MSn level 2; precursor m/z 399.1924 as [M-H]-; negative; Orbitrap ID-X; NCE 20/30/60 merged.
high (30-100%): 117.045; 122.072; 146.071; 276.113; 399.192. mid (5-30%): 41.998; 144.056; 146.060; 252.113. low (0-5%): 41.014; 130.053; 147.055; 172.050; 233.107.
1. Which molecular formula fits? C23H24N6O
2. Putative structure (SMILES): Cc1cc(C)nc(NC(Cc2ccccc2)C(=O)NCc2nc3ccccc3[nH]2)n1
